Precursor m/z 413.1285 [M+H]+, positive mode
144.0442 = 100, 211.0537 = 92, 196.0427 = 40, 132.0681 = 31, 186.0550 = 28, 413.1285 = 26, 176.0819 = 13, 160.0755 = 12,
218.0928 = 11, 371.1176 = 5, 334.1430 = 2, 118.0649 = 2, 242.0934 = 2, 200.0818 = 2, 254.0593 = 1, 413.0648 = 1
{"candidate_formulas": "C20H26ClFN2S2 (+0.6 ppm), C20H18ClFN6O (-0.6 ppm), C20H20N4O4S (+1.7 ppm), C26H21O3P (-3.9 ppm); 109 CHNOPSFCl formulas within 5 ppm", "formula": "C20H20N4O4S", "smiles": "CC(=NNC(=O)c1c(-c2ccccc2)noc1C)c1ccc(NS(C)(=O)=O)cc1", "instrument": "Orbitrap ID-X", "collision_energy": "30% (normalized)"}
